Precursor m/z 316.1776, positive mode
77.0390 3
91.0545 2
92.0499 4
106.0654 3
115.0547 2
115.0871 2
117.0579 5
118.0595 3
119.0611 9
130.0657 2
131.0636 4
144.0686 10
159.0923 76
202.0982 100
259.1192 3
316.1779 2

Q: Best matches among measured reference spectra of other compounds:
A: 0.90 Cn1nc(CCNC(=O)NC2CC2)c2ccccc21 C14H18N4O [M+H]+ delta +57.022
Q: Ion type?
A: [M+H]+
Q: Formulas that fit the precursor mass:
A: C13H22FN5O3 (-1.1 ppm), C16H21N5O2 (+2.5 ppm), C13H25ClF3N3 (+4.5 ppm), C11H21F4N5O (+6.7 ppm), C13H22F5N3 (-9.7 ppm); 23 CHNOPSFCl formulas within 10 ppm
Q: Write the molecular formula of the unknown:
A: C16H21N5O2
Q: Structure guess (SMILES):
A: C(=O)(NCCc1nn(C)c2ccccc12)N1CC(=O)N(CC)C1
Q: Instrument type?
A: Bruker timsTOF Pro 2
Q: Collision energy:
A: stepped 20/40/60 eV
Q: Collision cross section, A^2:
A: 179.8
